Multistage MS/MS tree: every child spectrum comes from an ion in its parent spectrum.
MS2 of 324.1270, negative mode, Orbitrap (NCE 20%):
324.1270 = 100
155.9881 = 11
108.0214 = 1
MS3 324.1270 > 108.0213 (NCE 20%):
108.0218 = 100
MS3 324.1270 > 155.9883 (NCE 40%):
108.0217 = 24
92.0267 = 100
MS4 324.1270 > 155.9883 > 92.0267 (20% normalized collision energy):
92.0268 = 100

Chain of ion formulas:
C16H22NO4S- -(C10H18NO)-> C6H4O3S- -(O2S)-> C6H4O-
adduct	[M-H]-
formula	C16H23NO4S
smiles	CC1CCC(N(C)C(=O)CS(=O)(=O)c2ccc(O)cc2)CC1
